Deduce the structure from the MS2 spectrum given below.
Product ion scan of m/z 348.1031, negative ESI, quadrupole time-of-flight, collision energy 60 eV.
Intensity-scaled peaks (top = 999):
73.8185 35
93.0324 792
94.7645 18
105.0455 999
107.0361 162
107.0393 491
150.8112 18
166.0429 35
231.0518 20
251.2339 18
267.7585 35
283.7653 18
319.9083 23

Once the [M-H]- adduct is accounted for, M = 348.1031 + 1.0073 = 349.1104 Da.
Mass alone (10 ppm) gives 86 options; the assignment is C16H19N3O4S, error +2.1 ppm, RDBE 9.
Given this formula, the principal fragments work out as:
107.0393 C6H5NO-, loss of C10H13N2O3S
105.0455 C6H5N2-, loss of C10H13NO4S
Candidate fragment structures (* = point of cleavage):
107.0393 *C(=O)c1cc[nH]c1C
What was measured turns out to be COc1ccc(S(=O)(=O)N2CC(NC(=O)c3cc[nH]c3C)C2)cc1, i.e. C16H19N3O4S.
